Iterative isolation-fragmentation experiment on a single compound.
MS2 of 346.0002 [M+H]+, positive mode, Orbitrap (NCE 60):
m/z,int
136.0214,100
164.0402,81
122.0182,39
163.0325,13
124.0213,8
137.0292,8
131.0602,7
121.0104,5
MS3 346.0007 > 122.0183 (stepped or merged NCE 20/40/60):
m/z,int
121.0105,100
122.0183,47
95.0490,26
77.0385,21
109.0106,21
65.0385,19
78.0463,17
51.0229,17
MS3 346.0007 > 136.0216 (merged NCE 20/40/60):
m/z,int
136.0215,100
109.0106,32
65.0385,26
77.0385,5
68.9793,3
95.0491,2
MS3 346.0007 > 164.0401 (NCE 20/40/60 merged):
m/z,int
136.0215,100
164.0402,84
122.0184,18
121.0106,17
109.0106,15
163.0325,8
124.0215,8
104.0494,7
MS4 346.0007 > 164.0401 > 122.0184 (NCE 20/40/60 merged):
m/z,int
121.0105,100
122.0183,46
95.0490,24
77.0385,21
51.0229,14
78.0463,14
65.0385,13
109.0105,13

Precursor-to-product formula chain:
C15H13BrN3S+ -(C7H5BrN)-> C8H8N2S+ -(CH2N2)-> C7H6S+
Anyone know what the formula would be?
C15H12BrN3S
Propose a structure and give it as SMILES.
Cn1c(=NN=Cc2ccc(Br)cc2)sc2ccccc21
